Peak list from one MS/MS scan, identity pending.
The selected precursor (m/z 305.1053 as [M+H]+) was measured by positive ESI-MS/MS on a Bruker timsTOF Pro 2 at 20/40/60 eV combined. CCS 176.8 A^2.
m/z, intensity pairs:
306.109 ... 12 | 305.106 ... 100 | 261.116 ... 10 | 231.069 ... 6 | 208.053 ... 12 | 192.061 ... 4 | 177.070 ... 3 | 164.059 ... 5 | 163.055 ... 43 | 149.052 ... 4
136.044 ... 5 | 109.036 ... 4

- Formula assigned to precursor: C14H14FN4O3+
- Interpreted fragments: 261.116 C13H14FN4O+; 231.069 C11H8FN4O+; 163.055 C10H8FO+
- m/z 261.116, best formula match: C13H14FN4O+
- Assigned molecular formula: C14H13FN4O3
- Structure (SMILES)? O=C(c1ccc(-n2cncn2)c(F)c1)N(CC(=O)O)C1CC1
